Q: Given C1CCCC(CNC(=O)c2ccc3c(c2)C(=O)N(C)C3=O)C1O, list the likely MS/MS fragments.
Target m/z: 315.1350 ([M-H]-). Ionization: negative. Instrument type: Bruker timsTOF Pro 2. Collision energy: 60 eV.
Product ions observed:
medium, 5-30%	117.0205, 107.0496 [C7H7O-]
strong, 30-100%	160.0406 [C9H6NO2-], 95.0520 [C6H7O-], 97.0665 [C6H9O-]
Collision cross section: 180.0
